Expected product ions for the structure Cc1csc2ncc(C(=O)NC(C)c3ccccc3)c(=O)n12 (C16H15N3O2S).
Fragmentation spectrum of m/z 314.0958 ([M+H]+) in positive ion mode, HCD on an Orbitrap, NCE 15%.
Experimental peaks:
    ion at 105.0698, 349 C8H9+
    ion at 193.0066, 342 C8H5N2O2S+
    ion at 210.0332, 999 C8H8N3O2S+
    ion at 211.0172, 448
    ion at 314.0958, 36 C16H16N3O2S+
